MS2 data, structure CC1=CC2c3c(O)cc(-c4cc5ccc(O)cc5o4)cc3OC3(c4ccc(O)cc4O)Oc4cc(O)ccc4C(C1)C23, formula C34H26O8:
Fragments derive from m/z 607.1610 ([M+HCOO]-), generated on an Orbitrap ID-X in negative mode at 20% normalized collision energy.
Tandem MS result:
- intermediate: 109.029 [C6H5O2-] / 241.050 [C14H9O4-] / 319.097 [C20H15O4-]
- dominant: 451.119 [C28H19O6-] / 561.155 [C34H25O8-]
